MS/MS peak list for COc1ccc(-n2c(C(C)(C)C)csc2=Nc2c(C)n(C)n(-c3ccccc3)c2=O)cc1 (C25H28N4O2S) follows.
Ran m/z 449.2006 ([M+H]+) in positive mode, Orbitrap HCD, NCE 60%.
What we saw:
56.050:100 121.065:54 149.060:27 192.049:26 175.088:26 201.103:25 245.076:21 214.099:21 180.049:19 393.141:19 378.117:15 206.052:14
